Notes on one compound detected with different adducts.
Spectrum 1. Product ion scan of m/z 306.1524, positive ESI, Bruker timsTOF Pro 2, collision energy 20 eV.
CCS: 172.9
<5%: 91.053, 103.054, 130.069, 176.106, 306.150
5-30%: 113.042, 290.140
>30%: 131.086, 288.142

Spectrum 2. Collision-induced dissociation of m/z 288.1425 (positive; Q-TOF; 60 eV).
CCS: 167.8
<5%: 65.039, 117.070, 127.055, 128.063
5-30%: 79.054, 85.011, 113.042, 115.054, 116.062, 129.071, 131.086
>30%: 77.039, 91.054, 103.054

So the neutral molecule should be 305.1451 from 306.1524 as [M+H]+; 305.1458 from 288.1425 as [M+H-H2O]+.
{"formula": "C17H23NO2S", "fragments": "from the [M+H-H2O]+ precursor, 131.086 C10H11+; 103.054 C8H7+; 91.054 C7H7+; 79.054 C6H7+; 77.039 C6H5+", "smiles": "O=C(NCC1(O)CCSCC1)C1(c2ccccc2)CCC1"}
